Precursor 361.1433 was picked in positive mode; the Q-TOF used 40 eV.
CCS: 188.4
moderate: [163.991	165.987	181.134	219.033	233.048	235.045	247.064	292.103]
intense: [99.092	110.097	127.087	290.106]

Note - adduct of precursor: [M+H]+
If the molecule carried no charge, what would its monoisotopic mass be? 360.1353
Determine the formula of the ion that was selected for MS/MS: C18H22ClN4O2+
Peak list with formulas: 290.106 C15H17ClN3O+; 181.134 C10H17N2O+; 127.087 C6H11N2O+; 110.097 C7H12N+; 99.092 C5H11N2+
Ion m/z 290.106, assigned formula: C15H17ClN3O+
Lost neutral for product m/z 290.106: C3H5NO
Formula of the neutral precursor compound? C18H21ClN4O2
What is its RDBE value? 10
functional_groups: amide; lactam; tertiary amine; nitrile; benzene ring; piperidine; aryl chloride
Compound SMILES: C1CN(C2CCN(C)C2=O)CCC1NC(=O)c1cc(C#N)ccc1Cl
